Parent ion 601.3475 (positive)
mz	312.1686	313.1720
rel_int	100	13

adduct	[2M+Na]+
formula	C16H23N3O2
precursor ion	C32H46N6NaO4+
fragments	312.1686 C16H23N3NaO2+
instrument	Bruker timsTOF Pro 2
collision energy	stepped 20/40/60 eV
ccs	270.9
